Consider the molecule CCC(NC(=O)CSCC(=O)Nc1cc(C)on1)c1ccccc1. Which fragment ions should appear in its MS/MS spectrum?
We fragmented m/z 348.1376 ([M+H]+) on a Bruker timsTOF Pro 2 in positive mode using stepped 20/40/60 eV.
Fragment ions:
91.0546 (100, C7H7+), 99.0557 (34, C4H7N2O+), 104.0170 (12, C3H6NOS+), 111.0558 (5, C5H7N2O+), 119.0860 (25, C9H11+), 132.0119 (9, C4H6NO2S+), 171.0231 (4), 185.0383 (5), 213.0334 (8), 230.0600 (21), 250.0897 (2, C13H16NO2S+)
Ion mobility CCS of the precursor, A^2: 178.3
